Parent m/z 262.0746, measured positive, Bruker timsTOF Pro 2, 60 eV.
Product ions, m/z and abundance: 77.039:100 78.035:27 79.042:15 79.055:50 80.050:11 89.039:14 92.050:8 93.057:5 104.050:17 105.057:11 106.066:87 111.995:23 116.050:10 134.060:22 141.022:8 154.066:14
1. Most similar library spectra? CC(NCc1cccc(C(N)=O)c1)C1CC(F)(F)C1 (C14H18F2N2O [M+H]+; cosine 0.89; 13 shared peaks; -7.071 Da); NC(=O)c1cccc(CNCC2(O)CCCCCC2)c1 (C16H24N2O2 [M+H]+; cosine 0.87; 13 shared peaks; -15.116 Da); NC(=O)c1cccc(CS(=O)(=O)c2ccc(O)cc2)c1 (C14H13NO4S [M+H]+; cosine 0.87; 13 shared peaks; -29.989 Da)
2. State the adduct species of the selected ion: [M+H]+
3. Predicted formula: C13H12ClN3O
4. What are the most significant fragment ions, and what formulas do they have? 134.060 C8H8NO+; 111.995 C5H3ClN+; 106.066 C7H8N+; 104.050 C7H6N+; 79.055 C6H7+; 79.042 C5H5N+; 78.035 C5H4N+; 77.039 C6H5+
5. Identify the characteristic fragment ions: 77.039 = phenyl
6. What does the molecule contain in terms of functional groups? amide; benzene ring; pyridine; aryl chloride
7. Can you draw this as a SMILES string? NC(=O)c1cccc(CNc2ccc(Cl)cn2)c1
